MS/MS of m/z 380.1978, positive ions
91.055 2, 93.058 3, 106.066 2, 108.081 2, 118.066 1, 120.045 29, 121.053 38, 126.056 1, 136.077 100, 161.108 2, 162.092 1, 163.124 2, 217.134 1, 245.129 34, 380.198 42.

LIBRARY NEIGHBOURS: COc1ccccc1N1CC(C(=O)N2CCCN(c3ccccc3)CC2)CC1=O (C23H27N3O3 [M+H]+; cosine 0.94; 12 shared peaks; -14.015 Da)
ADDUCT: [M+H]+
FORMULA: C22H25N3O3
SMILES: COc1ccccc1N1CC(C(=O)N2CCN(c3ccccc3)CC2)CC1=O
INSTRUMENT: Bruker timsTOF Pro 2
COLLISION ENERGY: stepped 20/40/60 eV
CCS: 196.7
